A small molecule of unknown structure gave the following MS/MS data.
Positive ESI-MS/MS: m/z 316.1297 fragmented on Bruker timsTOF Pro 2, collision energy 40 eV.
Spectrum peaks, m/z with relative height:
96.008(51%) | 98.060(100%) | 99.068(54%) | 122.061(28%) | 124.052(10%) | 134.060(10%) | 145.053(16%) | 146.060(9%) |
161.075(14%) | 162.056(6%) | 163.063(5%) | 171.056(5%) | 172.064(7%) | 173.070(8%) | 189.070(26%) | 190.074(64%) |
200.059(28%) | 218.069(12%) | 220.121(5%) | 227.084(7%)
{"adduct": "[M+H]+", "neutral_mass": "315.1219", "precursor_ion": "C16H18N3O4+", "fragments": "190.074 C10H10N2O2+; 99.068 C5H9NO+; 98.060 C5H8NO+", "formula": "C16H17N3O4", "rdbe": "10", "groups": "amide; lactam; benzene ring", "smiles": "Cc1cc(OC2CCN(C)C2=O)ccc1NC(=O)c1cocn1"}
